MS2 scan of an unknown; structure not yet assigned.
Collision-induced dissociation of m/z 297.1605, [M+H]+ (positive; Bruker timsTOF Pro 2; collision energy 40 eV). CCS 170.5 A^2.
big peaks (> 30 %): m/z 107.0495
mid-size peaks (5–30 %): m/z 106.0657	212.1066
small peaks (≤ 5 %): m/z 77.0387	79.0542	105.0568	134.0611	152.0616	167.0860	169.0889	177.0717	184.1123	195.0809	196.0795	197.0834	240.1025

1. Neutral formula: C18H20N2O2
2. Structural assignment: c1c(C(=O)NC2CC2)ccc(C)c1NCc1ccc(O)cc1
3. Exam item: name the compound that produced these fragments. N-cyclopropyl-3-{[(4-hydroxyphenyl)methyl]amino}-4-methylbenzamide
